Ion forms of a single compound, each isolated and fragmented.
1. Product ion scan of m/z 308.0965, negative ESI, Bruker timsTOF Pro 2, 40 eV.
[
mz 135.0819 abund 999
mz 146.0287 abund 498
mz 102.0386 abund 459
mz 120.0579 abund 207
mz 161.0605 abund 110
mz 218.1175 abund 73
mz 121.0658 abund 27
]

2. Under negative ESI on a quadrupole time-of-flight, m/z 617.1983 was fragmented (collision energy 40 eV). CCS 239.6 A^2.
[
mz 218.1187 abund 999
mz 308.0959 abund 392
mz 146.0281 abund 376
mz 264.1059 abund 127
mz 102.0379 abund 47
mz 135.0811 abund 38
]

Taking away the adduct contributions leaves 309.1038 from 308.0965 as [M-H]-; 309.1028 from 617.1983 as [2M-H]-.
Q: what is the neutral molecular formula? C15H19NO4S. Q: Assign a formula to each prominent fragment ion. from the [M-H]- precursor, 161.0605 C10H9O2-; 146.0287 C5H8NO2S-; 135.0819 C9H11O-; 120.0579 C8H8O-; 102.0386 C4H8NS-. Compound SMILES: COc1cc(CC(=O)NC2(C(=O)O)CCSC2)ccc1C. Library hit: 3-[2-(3-methoxy-4-methylphenyl)acetamido]thiolane-3-carboxylic acid.
